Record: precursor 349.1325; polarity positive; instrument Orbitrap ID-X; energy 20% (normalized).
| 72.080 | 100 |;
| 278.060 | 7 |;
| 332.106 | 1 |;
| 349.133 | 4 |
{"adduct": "[M+H]+", "candidate_formulas": "C16H20N4O3S (-1.1 ppm), C17H26Cl2O3 (-1.9 ppm), C10H23Cl2FN6O2 (+2.5 ppm), C12H23ClF2N2O5 (-3.3 ppm), C16H23ClF2N2S (+3.9 ppm); 41 CHNOPSFCl formulas within 5 ppm", "formula": "C16H20N4O3S", "smiles": "Cc1cc(C(=O)Nc2sc3c(c2C(N)=O)CCN(C(C)C)C3)no1"}
